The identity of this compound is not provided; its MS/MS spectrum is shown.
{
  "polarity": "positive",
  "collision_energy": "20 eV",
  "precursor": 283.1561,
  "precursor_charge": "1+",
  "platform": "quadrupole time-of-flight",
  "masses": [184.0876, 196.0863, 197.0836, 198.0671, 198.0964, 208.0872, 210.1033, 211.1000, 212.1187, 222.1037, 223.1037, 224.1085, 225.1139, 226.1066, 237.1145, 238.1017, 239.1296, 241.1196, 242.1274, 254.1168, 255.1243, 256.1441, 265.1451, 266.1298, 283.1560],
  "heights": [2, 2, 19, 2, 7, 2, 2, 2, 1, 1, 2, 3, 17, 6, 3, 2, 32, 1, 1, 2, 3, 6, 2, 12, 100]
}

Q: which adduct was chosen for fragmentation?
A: [M+H]+
Q: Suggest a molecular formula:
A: C16H18N4O
Q: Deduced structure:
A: CC1CN(c2cccc(-n3cccn3)c2C#N)CCCO1
